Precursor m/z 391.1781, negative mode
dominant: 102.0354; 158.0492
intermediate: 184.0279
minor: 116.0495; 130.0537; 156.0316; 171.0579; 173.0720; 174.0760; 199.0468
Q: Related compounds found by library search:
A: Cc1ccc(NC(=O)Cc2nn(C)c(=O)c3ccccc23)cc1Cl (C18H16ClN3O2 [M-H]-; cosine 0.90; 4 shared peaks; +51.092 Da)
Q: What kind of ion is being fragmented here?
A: [M-H]-
Q: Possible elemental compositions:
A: C11H29FN6O6S (+0.1 ppm), C22H24N4O3 (+1.4 ppm), C15H29N4O6P (+7.4 ppm); 92 CHNOPSFCl formulas within 10 ppm
Q: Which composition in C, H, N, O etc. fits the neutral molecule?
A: C22H24N4O3
Q: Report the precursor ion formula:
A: C22H23N4O3-
Q: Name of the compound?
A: 2-(3-methyl-4-oxo-3,4-dihydrophthalazin-1-yl)-N-{4-[(morpholin-4-yl)methyl]phenyl}acetamide
Q: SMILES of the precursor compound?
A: Cn1nc(CC(=O)Nc2ccc(CN3CCOCC3)cc2)c2ccccc2c1=O
Q: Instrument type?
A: Bruker timsTOF Pro 2
Q: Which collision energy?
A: 60 eV
Q: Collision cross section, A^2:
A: 207.9
